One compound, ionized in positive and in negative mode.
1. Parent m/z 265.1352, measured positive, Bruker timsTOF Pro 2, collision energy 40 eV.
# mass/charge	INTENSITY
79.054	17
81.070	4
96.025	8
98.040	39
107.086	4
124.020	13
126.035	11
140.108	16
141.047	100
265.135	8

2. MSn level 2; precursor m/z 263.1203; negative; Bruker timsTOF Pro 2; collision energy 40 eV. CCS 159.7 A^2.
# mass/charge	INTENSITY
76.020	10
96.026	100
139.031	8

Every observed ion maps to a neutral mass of 264.1279 from 265.1352 as [M+H]+; 264.1276 from 263.1203 as [M-H]-.
FORMULA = C14H17FN2O2
FRAGMENTS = from the [M-H]- precursor, 139.031 C6H4FN2O-; 96.026 C5H3FN-; 76.020 C5H2N-
NAME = 5-fluoro-N-[3-(hydroxymethyl)bicyclo[2.2.1]heptan-2-yl]pyridine-3-carboxamide
SMILES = O=C(NC1C2CCC(C2)C1CO)c1cncc(F)c1
